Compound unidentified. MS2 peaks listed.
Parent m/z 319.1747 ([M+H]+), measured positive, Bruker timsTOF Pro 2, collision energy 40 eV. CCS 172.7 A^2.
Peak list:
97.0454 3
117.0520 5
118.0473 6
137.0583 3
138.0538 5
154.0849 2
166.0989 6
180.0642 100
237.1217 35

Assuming [M+H]+, subtracting the adduct gives 319.1747 - 1.0073 = 318.1674 Da for the neutral.
27 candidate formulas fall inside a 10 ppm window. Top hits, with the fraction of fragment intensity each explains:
C9H19FN10O2 -0.7 ppm, 100%
C14H21F3N4O +2.1 ppm, 100%
C12H18N10O +2.9 ppm, 98%
C16H22N4O3 -5.6 ppm, 98%
Fragment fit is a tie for C14H21F3N4O and C9H19FN10O2. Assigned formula C14H21F3N4O (+2.1 ppm, RDBE 5).
Fragment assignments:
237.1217 C10H16F3N2O+, loss of C4H6N2
180.0642 C7H9F3NO+, loss of C7H13N3
166.0989 C8H12N3O+, loss of C6H10F3N
118.0473 C5H6F2N+, loss of C9H16FN3O
117.0520 C6H7F2+, loss of C8H15FN4O
Fragment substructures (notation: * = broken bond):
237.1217 *CCCNC(=O)N1CCC(C(F)(F)F)CC1
180.0642 *C(=O)N1CCC(C(F)(F)F)CC1
166.0989 *C(=O)NCCCn1ccnc1C
Identified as N-[3-(2-methyl-1H-imidazol-1-yl)propyl]-4-(trifluoromethyl)piperidine-1-carboxamide (C14H21F3N4O); SMILES: Cc1nccn1CCCNC(=O)N1CCC(C(F)(F)F)CC1
Caveat: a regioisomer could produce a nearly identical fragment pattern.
